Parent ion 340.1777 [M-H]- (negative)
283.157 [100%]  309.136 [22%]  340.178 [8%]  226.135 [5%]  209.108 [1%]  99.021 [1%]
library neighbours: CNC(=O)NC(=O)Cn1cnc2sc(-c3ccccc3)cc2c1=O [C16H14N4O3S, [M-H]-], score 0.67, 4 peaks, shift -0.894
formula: C18H23N5O2
fragments: 309.136 C17H17N4O2-; 283.157 C16H19N4O-; 226.135 C14H16N3-
name: 3-methyl-1-{2-oxo-2-[2-(4-phenyl-1H-imidazol-2-yl)piperidin-1-yl]ethyl}urea
smiles: CNC(=O)NCC(=O)N1CCCCC1c1nc(-c2ccccc2)c[nH]1
instrument: Bruker timsTOF Pro 2
collision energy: 20 eV
ccs: 195.3
